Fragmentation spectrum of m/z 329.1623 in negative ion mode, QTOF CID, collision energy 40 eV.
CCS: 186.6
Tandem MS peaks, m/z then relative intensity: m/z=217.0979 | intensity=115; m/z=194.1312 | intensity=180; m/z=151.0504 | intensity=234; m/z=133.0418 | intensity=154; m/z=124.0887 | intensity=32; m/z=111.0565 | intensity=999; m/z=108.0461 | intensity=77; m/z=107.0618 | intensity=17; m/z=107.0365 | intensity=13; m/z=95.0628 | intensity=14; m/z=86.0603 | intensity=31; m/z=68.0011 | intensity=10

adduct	[M-H]-
neutral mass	330.1692
formula	C17H22N4O3
precursor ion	C17H21N4O3-
fragments	217.0979 C12H13N2O2-, 194.1312 C10H16N3O-, 151.0504 C7H7N2O2-, 133.0418 C7H5N2O-, 111.0565 C5H7N2O-
rdbe	9
smiles	Cc1ccc(C(=O)N2CCCC(c3noc(C(C)C)n3)C2)c(=O)[nH]1
